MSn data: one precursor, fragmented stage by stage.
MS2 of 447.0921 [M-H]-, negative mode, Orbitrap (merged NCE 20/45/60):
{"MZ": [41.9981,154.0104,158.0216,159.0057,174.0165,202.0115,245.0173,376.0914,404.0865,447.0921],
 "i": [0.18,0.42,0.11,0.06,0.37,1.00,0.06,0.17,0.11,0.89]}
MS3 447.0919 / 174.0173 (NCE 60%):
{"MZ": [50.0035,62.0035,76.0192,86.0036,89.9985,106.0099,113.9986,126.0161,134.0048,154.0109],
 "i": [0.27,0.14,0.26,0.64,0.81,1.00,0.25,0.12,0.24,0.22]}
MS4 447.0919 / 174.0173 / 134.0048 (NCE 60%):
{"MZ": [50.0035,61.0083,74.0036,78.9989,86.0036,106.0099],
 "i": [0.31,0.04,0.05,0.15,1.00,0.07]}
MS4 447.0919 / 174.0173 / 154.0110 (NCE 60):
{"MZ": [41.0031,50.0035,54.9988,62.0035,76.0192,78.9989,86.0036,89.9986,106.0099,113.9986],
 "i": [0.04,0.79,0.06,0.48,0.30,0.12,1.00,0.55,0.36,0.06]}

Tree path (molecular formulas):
C20H14F3N4O5-, minus C13H11N3O4 gives C7H3F3NO-, minus F2H2 gives C7HFNO-
C20H14F3N4O5-, minus C13H11N3O4 gives C7H3F3NO-, minus FH gives C7H2F2NO-
FORMULA	C20H15F3N4O5
SMILES	CC1(c2ccc(CNC(=O)c3cc4c(C(F)(F)F)cc(=O)[nH]c4o3)cc2)NC(=O)NC1=O
